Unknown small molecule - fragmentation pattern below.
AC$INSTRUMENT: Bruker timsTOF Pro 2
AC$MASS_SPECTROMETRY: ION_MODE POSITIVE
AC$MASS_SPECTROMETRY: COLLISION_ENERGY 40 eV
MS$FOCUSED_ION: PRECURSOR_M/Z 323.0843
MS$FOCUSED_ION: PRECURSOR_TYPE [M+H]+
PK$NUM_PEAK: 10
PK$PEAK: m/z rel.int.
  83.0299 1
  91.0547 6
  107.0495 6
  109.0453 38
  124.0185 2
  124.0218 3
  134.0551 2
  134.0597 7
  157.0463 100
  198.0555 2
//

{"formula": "C15H12F2N2O4", "smiles": "c1ccc(OC(F)F)c(CNC(=O)c2ccc(C(=O)O)nc2)c1", "name": "5-({[2-(difluoromethoxy)phenyl]methyl}carbamoyl)pyridine-2-carboxylic acid"}
